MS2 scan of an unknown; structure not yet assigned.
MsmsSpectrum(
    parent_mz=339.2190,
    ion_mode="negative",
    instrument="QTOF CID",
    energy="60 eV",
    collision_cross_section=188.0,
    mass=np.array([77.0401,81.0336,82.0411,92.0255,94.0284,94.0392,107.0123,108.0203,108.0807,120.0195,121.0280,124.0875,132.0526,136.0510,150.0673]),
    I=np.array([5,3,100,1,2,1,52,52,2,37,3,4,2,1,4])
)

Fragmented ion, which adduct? [M-H]-
Mass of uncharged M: 340.2263
Which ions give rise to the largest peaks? 120.0195 C5H2N3O-, 108.0203 C4H2N3O-, 107.0123 C4HN3O-, 82.0411 C3H4N3-, 77.0401 C6H5-
From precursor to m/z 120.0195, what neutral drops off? C15H25N
Elemental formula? C20H28N4O
Unsaturation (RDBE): 9
Groups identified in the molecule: urea; benzene ring; pyrazole
What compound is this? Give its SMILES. CCCn1nccc1NC(=O)N1CCCC(C)(c2ccccc2)CC1
